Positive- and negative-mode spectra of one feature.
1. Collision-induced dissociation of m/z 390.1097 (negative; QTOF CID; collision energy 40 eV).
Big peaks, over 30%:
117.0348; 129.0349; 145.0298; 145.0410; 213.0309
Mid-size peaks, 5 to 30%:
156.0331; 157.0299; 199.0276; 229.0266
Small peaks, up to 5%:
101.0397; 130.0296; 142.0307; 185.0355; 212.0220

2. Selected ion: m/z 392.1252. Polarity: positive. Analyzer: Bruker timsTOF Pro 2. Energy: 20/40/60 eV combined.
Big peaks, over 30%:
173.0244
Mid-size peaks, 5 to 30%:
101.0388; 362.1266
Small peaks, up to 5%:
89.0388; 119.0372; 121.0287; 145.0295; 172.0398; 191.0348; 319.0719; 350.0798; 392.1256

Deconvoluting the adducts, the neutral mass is 391.1170 from 390.1097 as [M-H]-, 391.1179 from 392.1252 as [M+H]+.
FORMULA: C21H17N3O5
FRAGMENTS: from the [M-H]- precursor, 213.0309 C11H5N2O3-; 145.0410 C8H5N2O-; 145.0298 C9H5O2-; 129.0349 C9H5O-; 117.0348 C8H5O-
SMILES: c1(-c2ccc(OC(C)C)cc2)nonc1NC(=O)c1cc2ccccc2oc1=O
